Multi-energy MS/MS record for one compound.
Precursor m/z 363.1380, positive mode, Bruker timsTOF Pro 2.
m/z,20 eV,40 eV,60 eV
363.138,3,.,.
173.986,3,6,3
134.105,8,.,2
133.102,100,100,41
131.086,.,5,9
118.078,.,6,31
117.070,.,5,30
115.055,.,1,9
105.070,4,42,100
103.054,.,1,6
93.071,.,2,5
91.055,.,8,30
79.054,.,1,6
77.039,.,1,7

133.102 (C10H13+) is most intense at low collision energy but is overtaken by 105.070 (C8H9+) at high collision energy.
Adduct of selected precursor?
[M+H]+
What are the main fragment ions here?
133.102 C10H13+, 118.078 C9H10+, 117.070 C9H9+, 105.070 C8H9+, 91.055 C7H7+
Neutral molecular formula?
C18H22N2O4S
Enter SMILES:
CC(C)c1ccc(CN(C(=O)c2coc(S(N)(=O)=O)c2)C2CC2)cc1
